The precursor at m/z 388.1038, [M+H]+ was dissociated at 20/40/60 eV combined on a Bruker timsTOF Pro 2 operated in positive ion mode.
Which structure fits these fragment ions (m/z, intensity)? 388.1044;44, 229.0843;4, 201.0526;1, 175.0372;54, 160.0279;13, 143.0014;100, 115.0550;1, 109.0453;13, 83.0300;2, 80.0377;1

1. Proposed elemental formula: C17H17ClF3N3O2
2. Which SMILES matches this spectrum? Cn1cc(Cl)c(C(=O)NCC2(c3cccc(OC(F)(F)F)c3)CCC2)n1
3. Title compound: 4-chloro-1-methyl-N-({1-[3-(trifluoromethoxy)phenyl]cyclobutyl}methyl)-1H-pyrazole-3-carboxamide
